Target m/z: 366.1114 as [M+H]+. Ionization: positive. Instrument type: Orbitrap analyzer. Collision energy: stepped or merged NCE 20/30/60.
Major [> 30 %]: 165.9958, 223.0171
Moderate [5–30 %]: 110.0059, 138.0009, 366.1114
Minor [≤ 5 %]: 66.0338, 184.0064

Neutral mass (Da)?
365.1045
Q: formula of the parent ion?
C16H20N3O5S+
What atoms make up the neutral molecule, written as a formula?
C16H19N3O5S
DBE:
9
Functional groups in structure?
ester, amide, methoxy, piperidine, thiophene, pyrimidine
Structure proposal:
COC(=O)C1CCN(C(=O)c2cc3c(=O)n(C)c(=O)n(C)c3s2)CC1
